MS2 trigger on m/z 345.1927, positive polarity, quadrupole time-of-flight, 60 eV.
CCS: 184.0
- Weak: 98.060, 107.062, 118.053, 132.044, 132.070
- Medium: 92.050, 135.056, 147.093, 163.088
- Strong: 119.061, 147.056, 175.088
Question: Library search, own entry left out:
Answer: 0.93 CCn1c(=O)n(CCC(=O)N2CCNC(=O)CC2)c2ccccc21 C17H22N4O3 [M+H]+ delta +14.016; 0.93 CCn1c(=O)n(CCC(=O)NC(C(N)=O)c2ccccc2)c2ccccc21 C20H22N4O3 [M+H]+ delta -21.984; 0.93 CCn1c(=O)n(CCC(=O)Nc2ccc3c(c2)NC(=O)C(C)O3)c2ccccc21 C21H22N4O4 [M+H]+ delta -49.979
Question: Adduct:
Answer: [M+H]+
Question: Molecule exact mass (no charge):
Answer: 344.1848
Question: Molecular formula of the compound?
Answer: C18H24N4O3
Question: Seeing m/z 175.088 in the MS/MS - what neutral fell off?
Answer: C8H14N2O2
Question: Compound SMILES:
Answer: C1CNC(=O)C(C)(C)N1C(=O)CCn1c(=O)n(CC)c2ccccc21
Question: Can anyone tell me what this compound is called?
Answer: 1-[3-(2,2-dimethyl-3-oxopiperazin-1-yl)-3-oxopropyl]-3-ethyl-2,3-dihydro-1H-1,3-benzodiazol-2-one
